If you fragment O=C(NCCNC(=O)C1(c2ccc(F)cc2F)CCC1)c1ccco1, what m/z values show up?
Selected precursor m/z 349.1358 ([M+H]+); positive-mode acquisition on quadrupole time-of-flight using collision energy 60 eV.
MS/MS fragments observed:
s (above 30% of base peak): 127.036 [C7H5F2+] / 139.036 [C8H5F2+]
m (5-30%): 95.013 [C5H3O2+] / 119.030 [C8H4F+] / 152.044 [C9H6F2+] / 167.067 [C10H9F2+]
w (below 5%): 138.056 [C7H8NO2+] / 147.061
